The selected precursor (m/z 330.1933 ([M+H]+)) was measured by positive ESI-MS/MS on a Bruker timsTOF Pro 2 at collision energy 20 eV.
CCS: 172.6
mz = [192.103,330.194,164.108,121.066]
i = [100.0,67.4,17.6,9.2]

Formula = C17H23N5O2
Name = N,N-dimethyl-2-{2-[({5H,6H,7H,8H-[1,2,4]triazolo[1,5-a]pyridin-6-yl}amino)methyl]phenoxy}acetamide
Smiles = CN(C)C(=O)COc1ccccc1CNC1CCc2ncnn2C1
